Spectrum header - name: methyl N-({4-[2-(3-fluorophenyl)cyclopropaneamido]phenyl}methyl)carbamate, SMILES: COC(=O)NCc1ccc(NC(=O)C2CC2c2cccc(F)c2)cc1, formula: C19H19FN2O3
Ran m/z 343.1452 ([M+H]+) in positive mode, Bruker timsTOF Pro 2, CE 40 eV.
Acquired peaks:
peak_mz=256.1137 intensity=0.18 ann=C16H15FNO+,
peak_mz=163.0559 intensity=1.00 ann=C10H8FO+,
peak_mz=145.0454 intensity=0.48 ann=C10H6F+,
peak_mz=135.0607 intensity=0.54 ann=C9H8F+,
peak_mz=115.0551 intensity=0.08,
peak_mz=106.0656 intensity=0.93 ann=C7H8N+,
peak_mz=94.0658 intensity=0.41
CCS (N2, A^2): 193.8
